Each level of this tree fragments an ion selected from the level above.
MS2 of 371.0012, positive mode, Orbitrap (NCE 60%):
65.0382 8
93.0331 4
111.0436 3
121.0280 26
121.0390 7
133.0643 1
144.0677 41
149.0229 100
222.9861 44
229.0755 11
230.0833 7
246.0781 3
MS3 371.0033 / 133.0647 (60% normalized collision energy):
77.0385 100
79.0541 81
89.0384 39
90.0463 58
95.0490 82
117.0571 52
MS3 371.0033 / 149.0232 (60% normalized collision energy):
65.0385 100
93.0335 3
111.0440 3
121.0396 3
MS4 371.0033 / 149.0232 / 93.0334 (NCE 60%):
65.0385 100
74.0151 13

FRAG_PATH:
C17H12BrN2O3+, minus C9H7BrN2 gives C8H5O3+, minus C2O2 gives C6H5O+
1. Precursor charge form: [M+H]+
2. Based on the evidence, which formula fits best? C17H11BrN2O3
3. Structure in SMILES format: O=C(O)c1ccccc1C(=O)Nc1ccc(Br)c2cccnc12
